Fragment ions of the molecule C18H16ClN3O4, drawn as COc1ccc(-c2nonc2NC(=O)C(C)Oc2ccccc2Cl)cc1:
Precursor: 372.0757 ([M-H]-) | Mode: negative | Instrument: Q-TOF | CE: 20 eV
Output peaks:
peakList <- data.frame(mz = c(111.020, 126.996, 223.028, 239.024, 244.072, 300.053, 372.076),
  intensity = c(38.3, 100.0, 16.5, 24.4, 5.4, 4.7, 56.5),
  annotation = c(NA, "C6H4ClO-", NA, NA, "C12H10N3O3-", "C15H11ClN3O2-", "C18H15ClN3O4-"))
CCS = 183.2
